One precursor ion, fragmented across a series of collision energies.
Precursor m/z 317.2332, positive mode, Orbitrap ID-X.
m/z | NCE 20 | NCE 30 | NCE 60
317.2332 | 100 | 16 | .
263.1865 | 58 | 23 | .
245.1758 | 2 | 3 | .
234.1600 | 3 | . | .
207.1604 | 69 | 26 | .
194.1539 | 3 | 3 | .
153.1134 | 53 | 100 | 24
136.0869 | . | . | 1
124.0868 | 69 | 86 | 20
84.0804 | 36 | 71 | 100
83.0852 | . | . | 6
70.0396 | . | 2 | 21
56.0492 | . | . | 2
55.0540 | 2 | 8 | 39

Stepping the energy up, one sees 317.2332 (C18H29N4O+) lose its lead to 84.0804 (C5H10N+).
1. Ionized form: [M+H]+
2. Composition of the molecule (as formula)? C18H28N4O
3. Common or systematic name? 2-CYCLOPENTYL-1-{2-[4-(CYCLOPROPYLMETHYL)-4H-1,2,4-TRIAZOL-3-YL]PIPERIDIN-1-YL}ETHAN-1-ONE
4. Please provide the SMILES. O=C(CC1CCCC1)N1CCCCC1c1nncn1CC1CC1
